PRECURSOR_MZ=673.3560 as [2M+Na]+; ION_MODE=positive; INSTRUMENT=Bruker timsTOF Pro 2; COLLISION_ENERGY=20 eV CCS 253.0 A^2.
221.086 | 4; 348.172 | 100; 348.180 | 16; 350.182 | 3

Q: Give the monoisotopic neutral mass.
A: 325.1824
Q: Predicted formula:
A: C16H27N3O2S
